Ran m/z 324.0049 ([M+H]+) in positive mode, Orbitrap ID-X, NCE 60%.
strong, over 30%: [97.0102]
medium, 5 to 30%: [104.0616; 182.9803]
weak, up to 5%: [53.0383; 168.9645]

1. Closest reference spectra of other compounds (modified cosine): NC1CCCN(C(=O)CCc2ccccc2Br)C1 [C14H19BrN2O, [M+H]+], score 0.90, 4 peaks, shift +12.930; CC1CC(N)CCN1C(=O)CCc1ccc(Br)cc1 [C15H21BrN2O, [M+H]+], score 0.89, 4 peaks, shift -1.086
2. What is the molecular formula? C14H14BrNOS
3. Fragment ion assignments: 182.9803 C8H8Br+, 104.0616 C8H8+, 97.0102 C5H5S+
4. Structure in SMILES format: O=C(CCc1ccccc1Br)NCc1ccsc1
